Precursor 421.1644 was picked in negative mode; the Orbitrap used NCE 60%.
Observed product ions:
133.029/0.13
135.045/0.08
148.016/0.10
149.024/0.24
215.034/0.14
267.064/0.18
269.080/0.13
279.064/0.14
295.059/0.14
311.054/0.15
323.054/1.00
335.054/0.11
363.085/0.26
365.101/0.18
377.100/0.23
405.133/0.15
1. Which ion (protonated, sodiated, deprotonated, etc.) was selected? [M-H]-
2. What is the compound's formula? C25H26O6
3. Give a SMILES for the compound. c1(-c2coc3c(CC=C(C)C)c(O)c(CC=C(C)C)c(O)c3c2=O)ccc(O)c(O)c1
4. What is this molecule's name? 6,8-Diprenylorobol
